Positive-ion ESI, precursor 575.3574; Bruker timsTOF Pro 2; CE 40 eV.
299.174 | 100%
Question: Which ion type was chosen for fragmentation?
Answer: [2M+Na]+
Question: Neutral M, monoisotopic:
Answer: 276.1838
Question: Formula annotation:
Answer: C16H24N2O2
Question: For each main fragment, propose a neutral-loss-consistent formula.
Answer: 299.174 C16H24N2NaO2+
